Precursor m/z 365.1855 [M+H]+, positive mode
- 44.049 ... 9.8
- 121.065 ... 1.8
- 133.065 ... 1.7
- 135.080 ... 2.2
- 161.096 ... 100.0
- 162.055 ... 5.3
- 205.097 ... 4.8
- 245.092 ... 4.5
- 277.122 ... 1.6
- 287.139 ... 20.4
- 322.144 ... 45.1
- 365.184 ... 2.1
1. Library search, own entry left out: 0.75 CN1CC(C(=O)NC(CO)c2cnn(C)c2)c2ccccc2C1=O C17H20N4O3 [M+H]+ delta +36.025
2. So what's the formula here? C22H24N2O3
3. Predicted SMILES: COc1ccccc1C1(CNC(=O)C2CN(C)C(=O)c3ccccc32)CC1
4. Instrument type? Orbitrap ID-X
5. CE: NCE 20
